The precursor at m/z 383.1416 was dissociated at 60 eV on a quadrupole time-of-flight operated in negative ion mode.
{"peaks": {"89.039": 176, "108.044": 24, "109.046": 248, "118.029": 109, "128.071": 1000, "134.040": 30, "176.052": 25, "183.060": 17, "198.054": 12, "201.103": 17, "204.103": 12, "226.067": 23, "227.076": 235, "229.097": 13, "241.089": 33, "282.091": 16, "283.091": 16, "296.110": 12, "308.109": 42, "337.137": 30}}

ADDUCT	[M-H]-
FORMULA	C21H21FN2O4
GROUPS	carboxylic acid; amide; benzene ring; piperidine; aryl fluoride
NAME	1-[4-(3-fluoro-5-methylbenzamido)benzoyl]piperidine-4-carboxylic acid
SMILES	Cc1cc(F)cc(C(=O)Nc2ccc(C(=O)N3CCC(C(=O)O)CC3)cc2)c1
